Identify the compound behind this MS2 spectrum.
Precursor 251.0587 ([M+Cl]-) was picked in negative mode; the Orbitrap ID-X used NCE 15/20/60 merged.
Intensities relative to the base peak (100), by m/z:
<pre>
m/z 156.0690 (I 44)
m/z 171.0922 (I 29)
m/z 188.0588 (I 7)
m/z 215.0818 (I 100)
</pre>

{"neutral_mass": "216.0899", "fragments": "215.0818 C12H11N2O2-; 188.0588 C10H8N2O2-; 171.0922 C11H11N2-; 156.0690 C10H8N2-", "formula": "C12H12N2O2", "rdbe": "8", "groups": "carboxylic acid, benzene ring, imidazole", "name": "5-ethyl-2-phenyl-1H-imidazole-4-carboxylic acid", "smiles": "c1(-c2ccccc2)nc(C(=O)O)c(CC)[nH]1"}
